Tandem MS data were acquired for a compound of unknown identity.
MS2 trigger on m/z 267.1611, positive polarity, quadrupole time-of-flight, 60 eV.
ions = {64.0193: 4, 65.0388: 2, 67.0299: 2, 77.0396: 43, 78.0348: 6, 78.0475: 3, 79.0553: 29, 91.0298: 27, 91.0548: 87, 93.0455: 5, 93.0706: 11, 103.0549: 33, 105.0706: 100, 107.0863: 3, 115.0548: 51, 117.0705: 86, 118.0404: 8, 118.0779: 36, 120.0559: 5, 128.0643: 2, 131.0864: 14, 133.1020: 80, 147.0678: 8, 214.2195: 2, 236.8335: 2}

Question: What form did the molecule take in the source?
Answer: [M+H]+
Question: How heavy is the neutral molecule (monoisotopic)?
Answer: 266.1531
Question: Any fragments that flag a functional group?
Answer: 91.0548 = benzyl/tropylium; 77.0396 = phenyl
Question: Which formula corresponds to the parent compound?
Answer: C16H18N4
Question: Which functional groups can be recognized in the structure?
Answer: aniline nitrogen; nitrile; benzene ring; pyrimidine
Question: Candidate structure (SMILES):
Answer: Cc1cc(C)c(CNc2nc(C)cc(C#N)n2)c(C)c1
